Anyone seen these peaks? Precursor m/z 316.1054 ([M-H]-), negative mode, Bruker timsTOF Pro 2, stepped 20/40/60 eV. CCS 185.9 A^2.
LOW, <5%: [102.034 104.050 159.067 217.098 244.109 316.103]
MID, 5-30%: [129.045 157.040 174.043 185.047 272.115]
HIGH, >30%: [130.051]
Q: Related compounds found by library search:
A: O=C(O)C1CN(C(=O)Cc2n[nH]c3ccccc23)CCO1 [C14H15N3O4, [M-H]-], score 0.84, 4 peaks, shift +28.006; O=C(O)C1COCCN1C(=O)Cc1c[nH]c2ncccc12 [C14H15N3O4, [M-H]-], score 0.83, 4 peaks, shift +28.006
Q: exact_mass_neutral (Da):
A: 317.1124
Q: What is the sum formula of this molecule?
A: C14H15N5O4
Q: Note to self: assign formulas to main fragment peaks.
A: 272.115 C13H14N5O2-, 185.047 C9H5N4O-, 130.051 C5H8NO3-
Q: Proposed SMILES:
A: O=C(O)C1COCCN1C(=O)Cc1ccc(-n2cnnn2)cc1
